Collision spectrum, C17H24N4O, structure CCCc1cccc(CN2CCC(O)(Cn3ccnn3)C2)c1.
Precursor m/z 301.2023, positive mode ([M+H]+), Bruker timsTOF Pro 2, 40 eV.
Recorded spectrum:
77.0398 2
79.0555 3
91.0555 17
103.0553 3
105.0709 40
133.1020 100
216.1757 2
CCS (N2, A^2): 175.1
